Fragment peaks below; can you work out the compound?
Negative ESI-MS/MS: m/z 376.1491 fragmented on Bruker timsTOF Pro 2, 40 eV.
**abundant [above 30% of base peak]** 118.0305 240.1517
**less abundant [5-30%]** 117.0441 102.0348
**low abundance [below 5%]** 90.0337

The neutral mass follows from [M-H]- as 376.1491 + 1.0073 = 377.1564 Da.
Q: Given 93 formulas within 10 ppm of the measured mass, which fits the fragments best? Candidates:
C16H22F3N3O4 +0.4 ppm, 100%
C22H23N3OS +0.5 ppm, 100%
C14H19N9O4 +1.0 ppm, 100%
C17H18F3N7 -3.2 ppm, 100%
Same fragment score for C22H23N3OS and C14H19N9O4; reported formula C22H23N3OS (error +0.5 ppm, RDBE 13).
So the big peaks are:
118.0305 C7H4NO-, loss of C15H18N2S
102.0348 C7H4N-, loss of C15H18N2OS
Q: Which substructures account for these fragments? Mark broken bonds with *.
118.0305 *NC(=O)c1ccccc1*
102.0348 *c1ccccc1C#N
Match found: C22H23N3OS / c1ccc(Sc2ccccc2C#N)c(C(=O)NC2CCN3CCCCC23)c1
